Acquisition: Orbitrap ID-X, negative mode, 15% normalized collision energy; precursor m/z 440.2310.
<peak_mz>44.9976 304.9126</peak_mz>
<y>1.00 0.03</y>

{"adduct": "[M+HCOO]-", "neutral_mass": "395.2321", "candidate_formulas": "C13H31FN9O2P (+1.4 ppm), C22H29N5O2 (+1.7 ppm), C20H34N3O3P (-2.5 ppm), C22H37NOS2 (+2.9 ppm); 19 CHNOPSFCl formulas within 5 ppm", "formula": "C22H29N5O2", "smiles": "CC(C)n1c(N2CC3CN(C(=O)C4CCC(=O)NC4)CC3C2)nc2ccccc21"}
